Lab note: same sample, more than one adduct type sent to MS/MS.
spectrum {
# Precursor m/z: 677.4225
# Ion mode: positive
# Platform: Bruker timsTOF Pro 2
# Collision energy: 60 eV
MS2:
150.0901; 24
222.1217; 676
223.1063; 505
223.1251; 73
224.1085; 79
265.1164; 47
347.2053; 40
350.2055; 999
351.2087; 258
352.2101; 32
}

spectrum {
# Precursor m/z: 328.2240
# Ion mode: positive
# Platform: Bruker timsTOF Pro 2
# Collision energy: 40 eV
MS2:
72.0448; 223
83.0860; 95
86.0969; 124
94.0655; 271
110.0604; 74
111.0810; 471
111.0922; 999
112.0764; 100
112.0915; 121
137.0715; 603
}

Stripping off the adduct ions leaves 327.2166 from 677.4225 as [2M+Na]+, 327.2167 from 328.2240 as [M+H]+.
Formula: C16H29N3O4
Fragments: from the [2M+Na]+ precursor, 350.2055 C16H29N3NaO4+; 222.1217 C9H17N3NaO2+
Smiles: CCC(CC)(CC(=O)O)NC(=O)C1CCN(C(=O)N(C)C)CC1
Name: 3-{[1-(dimethylcarbamoyl)piperidin-4-yl]formamido}-3-ethylpentanoic acid
